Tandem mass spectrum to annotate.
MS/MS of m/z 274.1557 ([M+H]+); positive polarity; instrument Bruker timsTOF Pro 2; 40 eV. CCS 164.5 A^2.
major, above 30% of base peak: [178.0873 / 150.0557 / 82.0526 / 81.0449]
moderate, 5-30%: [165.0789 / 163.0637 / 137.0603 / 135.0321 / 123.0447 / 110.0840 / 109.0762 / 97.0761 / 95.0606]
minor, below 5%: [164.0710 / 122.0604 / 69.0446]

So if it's [M+H]+, the molecule itself is 274.1557 - 1.0073 = 273.1484 Da.
Entry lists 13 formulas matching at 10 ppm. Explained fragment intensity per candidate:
C8H19N9S 0.0 ppm, 99%
C7H21ClFN7O +1.5 ppm, 59%
C15H19N3O2 +2.6 ppm, 100%
Record: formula C15H19N3O2; mass accuracy +2.6 ppm; RDBE 8; chosen by fragment support.
Breaking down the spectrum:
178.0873 C10H12NO2+, loss of C5H8N2
150.0557 C8H8NO2+, loss of C7H12N2
95.0606 C5H7N2+, loss of C10H13NO2
82.0526 C4H6N2+, loss of C11H14NO2
81.0449 C4H5N2+, loss of C11H15NO2
Assign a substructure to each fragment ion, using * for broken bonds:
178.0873 *CN1CCOc2ccc(OC)cc21
150.0557 *Oc1ccc2c(c1)N(*)CCO2
95.0606 *c1ccnn1CC
Structure: CCn1nccc1CN1CCOc2ccc(OC)cc21 (C15H19N3O2).
